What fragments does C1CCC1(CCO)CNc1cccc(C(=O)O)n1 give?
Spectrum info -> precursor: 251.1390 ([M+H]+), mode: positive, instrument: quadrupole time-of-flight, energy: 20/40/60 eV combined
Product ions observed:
66.034: 4 = C4H4N+, 67.055: 10 = C5H7+, 77.039: 5 = C6H5+, 78.035: 3 = C5H4N+, 91.055: 4 = C7H7+, 93.045: 58 = C5H5N2+, 95.086: 36 = C7H11+, 105.045: 11 = C6H5N2+, 111.056: 5 = C5H7N2O+, 121.040: 32 = C6H5N2O+, 133.040: 9 = C7H5N2O+, 139.051: 28 = C6H7N2O2+, 151.051: 21 = C7H7N2O2+, 159.092: 3 = C10H11N2+, 187.087: 5 = C11H11N2O+, 187.123: 12 = C12H15N2+, 205.134: 4 = C12H17N2O+, 215.118: 12 = C13H15N2O+, 233.129: 18 = C13H17N2O2+, 251.139: 100 = C13H19N2O3+
